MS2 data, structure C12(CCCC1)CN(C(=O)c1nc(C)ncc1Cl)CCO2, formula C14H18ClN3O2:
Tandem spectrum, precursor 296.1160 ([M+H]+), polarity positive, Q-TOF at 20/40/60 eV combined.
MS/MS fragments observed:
MZ,int,assignment
296.117,20.0,C14H19ClN3O2+
278.106,5.6,C14H17ClN3O+
216.054,50.1,C8H11ClN3O2+
199.042,9.6,
198.043,100.0,C8H9ClN3O+
154.017,30.3,C6H5ClN3+
127.006,53.7,C5H4ClN2+
124.113,12.6,C8H14N+
99.996,16.1,
81.071,31.9,C6H9+
79.055,18.9,C6H7+
77.039,6.5,C6H5+
